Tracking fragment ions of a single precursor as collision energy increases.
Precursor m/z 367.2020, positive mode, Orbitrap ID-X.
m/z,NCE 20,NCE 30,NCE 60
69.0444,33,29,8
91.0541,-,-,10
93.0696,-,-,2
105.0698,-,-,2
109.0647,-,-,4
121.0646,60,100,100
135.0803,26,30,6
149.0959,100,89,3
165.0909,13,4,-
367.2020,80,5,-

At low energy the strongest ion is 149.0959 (C10H13O+), but at high energy 121.0646 (C8H9O+) outgrows it.
Ion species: [M+H]+. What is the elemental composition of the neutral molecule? C22H26N2O3. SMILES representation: COc1ccc(CCCOC(Cn2ccnc2)c2ccc(OC)cc2)cc1.
